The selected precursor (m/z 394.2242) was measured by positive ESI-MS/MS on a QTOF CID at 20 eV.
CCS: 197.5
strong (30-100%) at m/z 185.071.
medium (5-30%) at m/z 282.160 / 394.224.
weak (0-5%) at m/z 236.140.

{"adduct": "[M+H]+", "candidate_formulas": "C16H32ClF4N3O (-0.2 ppm), C22H27N5O2 (+1.1 ppm), C18H32FNO7 (+1.6 ppm); 44 CHNOPSFCl formulas within 10 ppm", "formula": "C22H27N5O2", "fragments": "282.160 C17H20N3O+; 185.071 C11H9N2O+", "smiles": "CC(C)c1nc(C2CCCCCN2C(=O)c2nc(C3CC3)n3ccccc23)no1"}
